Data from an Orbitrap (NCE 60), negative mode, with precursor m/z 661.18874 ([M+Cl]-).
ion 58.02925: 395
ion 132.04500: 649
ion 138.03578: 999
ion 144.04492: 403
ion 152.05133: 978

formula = C31H32F2N4O8
fragments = 152.05133 C8H7FNO-, 138.03578 C7H5FNO-, 132.04500 C8H6NO-, 58.02925 C2H4NO-
smiles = CC(=O)NCC1CN(c2ccc(OCC3(O)CCN(c4cc5c(cc4F)c(=O)c(C(=O)O)cn5C4CC4)CC3)c(F)c2)C(=O)O1
